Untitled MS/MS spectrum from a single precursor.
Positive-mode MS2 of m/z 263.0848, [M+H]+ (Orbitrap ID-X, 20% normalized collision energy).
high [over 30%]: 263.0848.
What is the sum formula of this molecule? C13H14N2O2S
SMILES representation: Oc1ccc(-c2csc(N3CCOCC3)n2)cc1
